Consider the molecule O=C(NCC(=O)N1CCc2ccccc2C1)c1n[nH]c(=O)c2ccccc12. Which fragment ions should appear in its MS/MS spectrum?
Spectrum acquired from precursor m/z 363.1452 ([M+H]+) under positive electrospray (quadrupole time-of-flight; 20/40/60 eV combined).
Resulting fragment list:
SMALL PEAKS (<5%): m/z 117.0699 [C9H9+] / 132.0814 [C9H10N+] / 363.1463 [C20H19N4O3+]
MID-SIZE PEAKS (5-30%): m/z 90.0340 / 105.0702 [C8H9+] / 117.0452 [C7H5N2+] / 202.0614 [C10H8N3O2+] / 230.0564 [C11H8N3O3+]
BIG PEAKS (>30%): m/z 134.0969 [C9H12N+] / 145.0401 [C8H5N2O+] / 173.0352 [C9H5N2O2+]
